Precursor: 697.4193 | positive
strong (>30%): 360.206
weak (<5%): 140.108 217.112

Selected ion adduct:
[2M+Na]+
What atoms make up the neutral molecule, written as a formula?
C18H28FN3O2
Which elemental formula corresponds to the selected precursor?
C36H56F2N6NaO4+
MS2 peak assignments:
360.206 C18H28FN3NaO2+
Groups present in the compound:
alcohol; aniline nitrogen; urea; benzene ring; pyrrolidine; aryl fluoride
Assigned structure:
CC(C)CC(CO)NC(=O)NCC1CCN(c2ccc(F)cc2)C1
Which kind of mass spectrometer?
Bruker timsTOF Pro 2
CE:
40 eV
CCS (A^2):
256.8
